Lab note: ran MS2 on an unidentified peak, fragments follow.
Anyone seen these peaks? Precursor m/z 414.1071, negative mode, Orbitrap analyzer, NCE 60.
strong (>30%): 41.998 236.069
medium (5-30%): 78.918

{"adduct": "[M-H]-", "neutral_mass": "415.1144", "precursor_ion": "C21H15F3N3O3-", "fragments": "236.069 C13H9F3N-, 41.998 CNO-", "diagnostic_ions": "41.998 = cyanate", "formula": "C21H16F3N3O3", "rdbe": "14", "groups": "amide; imide; methoxy; urea; benzene ring; pyridine; trifluoromethyl", "smiles": "COc1ccncc1C(=O)NC(=O)Nc1ccc(-c2ccccc2)c(C(F)(F)F)c1", "name": "S1P1 Agonist III"}
